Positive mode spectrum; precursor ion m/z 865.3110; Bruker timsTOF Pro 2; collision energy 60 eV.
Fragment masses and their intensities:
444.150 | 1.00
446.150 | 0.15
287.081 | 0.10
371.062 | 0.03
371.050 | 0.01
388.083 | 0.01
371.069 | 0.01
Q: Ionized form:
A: [2M+Na]+
Q: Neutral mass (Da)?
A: 421.1606
Q: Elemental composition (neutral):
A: C19H27N5O2S2
